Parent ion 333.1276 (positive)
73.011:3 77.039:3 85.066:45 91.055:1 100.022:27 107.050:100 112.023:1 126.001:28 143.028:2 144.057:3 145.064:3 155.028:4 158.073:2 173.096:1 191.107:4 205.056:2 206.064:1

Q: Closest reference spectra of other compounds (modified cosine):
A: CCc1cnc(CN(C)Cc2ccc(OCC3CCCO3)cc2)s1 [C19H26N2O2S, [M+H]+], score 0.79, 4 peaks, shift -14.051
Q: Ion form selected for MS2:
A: [M+H]+
Q: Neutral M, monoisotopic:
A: 332.1195
Q: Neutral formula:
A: C17H20N2O3S
Q: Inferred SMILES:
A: Cc1ncsc1C(=O)NCc1ccc(OCC2CCCO2)cc1
Q: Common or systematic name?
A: 4-methyl-N-({4-[(oxolan-2-yl)methoxy]phenyl}methyl)-1,3-thiazole-5-carboxamide
Q: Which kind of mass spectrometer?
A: Bruker timsTOF Pro 2
Q: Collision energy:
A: 40 eV
Q: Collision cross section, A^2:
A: 169.5
